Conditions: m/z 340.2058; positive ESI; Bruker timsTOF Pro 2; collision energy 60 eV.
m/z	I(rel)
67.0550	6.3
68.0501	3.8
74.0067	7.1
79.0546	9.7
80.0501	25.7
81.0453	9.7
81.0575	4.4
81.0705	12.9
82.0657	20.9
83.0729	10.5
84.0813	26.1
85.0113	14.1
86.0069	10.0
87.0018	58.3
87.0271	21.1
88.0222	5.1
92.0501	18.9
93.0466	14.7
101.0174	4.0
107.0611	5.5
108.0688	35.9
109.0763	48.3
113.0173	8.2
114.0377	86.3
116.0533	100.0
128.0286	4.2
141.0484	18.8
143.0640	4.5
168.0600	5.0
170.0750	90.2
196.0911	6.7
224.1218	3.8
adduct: [M+H]+
formula: C17H29N3O2S
diagnostic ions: 84.0813 = tetrahydropyridinium (piperidine type)
rdbe: 5
smiles: CC(C)Cc1nsc(N2CCC(OCC3CCCCO3)CC2)n1
